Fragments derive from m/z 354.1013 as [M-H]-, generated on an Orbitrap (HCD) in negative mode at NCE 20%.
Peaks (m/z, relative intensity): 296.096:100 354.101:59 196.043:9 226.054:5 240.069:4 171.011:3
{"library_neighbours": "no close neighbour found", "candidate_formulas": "C9H16ClF2N9O2 (+0.6 ppm), C16H21NO6S (-1.1 ppm), C12H23ClF4NO2P (-1.5 ppm), C8H21Cl2F2N7O2 (-4.5 ppm), C17H17N5O2S (-4.8 ppm); 38 CHNOPSFCl formulas within 5 ppm", "formula": "C16H21NO6S", "fragments": "296.096 C14H18NO4S-; 226.054 C10H12NO3S-; 196.043 C9H10NO2S-", "groups": "carboxylic acid, methoxy, sulfonamide, benzene ring", "smiles": "COc1cc(C(=O)O)ccc1S(=O)(=O)N(CC1CCOC1)C1CC1"}
